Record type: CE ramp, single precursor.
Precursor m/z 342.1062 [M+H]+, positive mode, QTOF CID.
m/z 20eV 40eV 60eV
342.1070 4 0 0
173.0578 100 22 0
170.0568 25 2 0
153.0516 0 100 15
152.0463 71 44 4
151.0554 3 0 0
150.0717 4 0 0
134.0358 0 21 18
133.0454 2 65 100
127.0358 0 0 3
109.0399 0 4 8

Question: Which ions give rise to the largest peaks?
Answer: 173.0578 C9H8F3+, 170.0568 C6H8N3O3+, 153.0516 C9H7F2+
Question: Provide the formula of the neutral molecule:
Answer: C15H14F3N3O3
Question: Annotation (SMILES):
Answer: CC(NC(=O)c1c(C(=O)O)cnn1C)c1ccccc1C(F)(F)F
